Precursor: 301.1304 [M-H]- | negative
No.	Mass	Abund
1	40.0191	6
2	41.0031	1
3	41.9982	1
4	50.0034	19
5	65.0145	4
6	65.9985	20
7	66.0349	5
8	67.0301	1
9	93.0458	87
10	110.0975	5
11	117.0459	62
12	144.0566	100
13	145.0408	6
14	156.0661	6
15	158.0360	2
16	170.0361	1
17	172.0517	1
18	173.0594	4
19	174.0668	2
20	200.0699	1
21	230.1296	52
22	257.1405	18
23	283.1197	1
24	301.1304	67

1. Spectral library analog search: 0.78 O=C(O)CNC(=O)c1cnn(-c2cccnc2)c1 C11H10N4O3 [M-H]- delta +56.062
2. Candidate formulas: C13H20F2N4S (0.0 ppm), C15H18N4O3 (-0.7 ppm), C8H24ClN6O2P (-3.3 ppm), C14H22O7 (+3.7 ppm), C12H24F2O4S (+4.4 ppm); 17 CHNOPSFCl formulas within 5 ppm
3. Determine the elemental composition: C15H18N4O3
4. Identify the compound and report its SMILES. CCC(C)C(NC(=O)c1cnn(-c2cccnc2)c1)C(=O)O
5. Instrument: Orbitrap ID-X, MSn scans merged into one pseudo-MS2
6. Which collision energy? merged NCE 20/30/40/60
